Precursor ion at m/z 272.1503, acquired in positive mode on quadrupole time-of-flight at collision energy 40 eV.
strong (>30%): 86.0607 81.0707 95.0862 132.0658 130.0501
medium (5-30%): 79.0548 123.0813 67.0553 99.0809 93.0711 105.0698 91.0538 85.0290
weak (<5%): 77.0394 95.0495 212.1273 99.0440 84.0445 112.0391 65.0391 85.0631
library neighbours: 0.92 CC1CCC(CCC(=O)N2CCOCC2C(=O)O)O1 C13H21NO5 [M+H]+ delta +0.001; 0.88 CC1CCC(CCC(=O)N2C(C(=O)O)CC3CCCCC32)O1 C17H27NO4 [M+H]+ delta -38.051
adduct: [M+H]+
neutral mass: 271.1420
candidate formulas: C13H21NO5 (+3.9 ppm), C11H23F2NO2S (+4.7 ppm), C11H18FN5O2 (-5.3 ppm); 14 CHNOPSFCl formulas within 10 ppm
formula: C13H21NO5
fragments: 132.0658 C5H10NO3+, 130.0501 C5H8NO3+, 123.0813 C8H11O+, 95.0862 C7H11+, 86.0607 C4H8NO+, 81.0707 C6H9+, 79.0548 C6H7+, 67.0553 C5H7+
smiles: C1COC(C(=O)O)CN1C(=O)CCC1CCC(C)O1
